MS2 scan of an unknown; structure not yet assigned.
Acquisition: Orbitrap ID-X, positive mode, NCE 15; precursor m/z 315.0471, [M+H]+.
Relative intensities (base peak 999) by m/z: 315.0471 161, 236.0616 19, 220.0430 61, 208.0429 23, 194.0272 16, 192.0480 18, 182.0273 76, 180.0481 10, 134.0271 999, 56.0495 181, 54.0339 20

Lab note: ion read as [M+H]+, so M = 315.0471 - 1.0073 = 314.0398 Da.
Mass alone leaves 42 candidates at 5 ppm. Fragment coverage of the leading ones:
C10H8F2N6O2S +0.2 ppm, 100%
C12H14N2O4S2 +1.0 ppm, 100%
C11H12FN4O2PS -1.4 ppm, 100%
C7H15ClN6O2S2 +3.8 ppm, 93%
Rather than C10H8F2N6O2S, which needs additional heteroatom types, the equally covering C12H14N2O4S2 is selected (+1.0 ppm, RDBE 7).
My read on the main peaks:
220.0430 C11H10NO2S+, loss of CH5NO2S
182.0273 C8H8NO2S+, loss of C4H7NO2S
134.0271 C4H8NO2S+, loss of C8H7NO2S
56.0495 C3H6N+, loss of C9H9NO4S2
Substructure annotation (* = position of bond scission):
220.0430 *CC(C*)Oc1nc2c(OC)cccc2s1
182.0273 *Oc1nc2c(OC)cccc2s1
134.0271 *C1CN(S(C)(=O)=O)C1
56.0495 *C1CN(*)C1
Structure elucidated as COc1cccc2sc(OC3CN(S(C)(=O)=O)C3)nc12; its formula is C12H14N2O4S2.
